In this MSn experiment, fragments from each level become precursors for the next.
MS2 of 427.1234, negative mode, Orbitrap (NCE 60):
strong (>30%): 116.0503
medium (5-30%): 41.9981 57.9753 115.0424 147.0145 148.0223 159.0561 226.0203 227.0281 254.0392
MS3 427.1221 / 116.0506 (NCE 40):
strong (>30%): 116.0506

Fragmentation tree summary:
C24H19N4O2S-, minus C16H13N3O2S gives C8H6N-
Adduct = [M-H]-
Formula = C24H20N4O2S
Smiles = CCN1C(=O)c2cccnc2Sc2cc(CNC(=O)c3cccc4[nH]ccc34)ccc21
Name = N-[(6-ETHYL-5-OXO-5,6-DIHYDROPYRIDO[2,3-B][1,5]BENZOTHIAZEPIN-9-YL)METHYL]-1H-INDOLE-4-CARBOXAMIDE
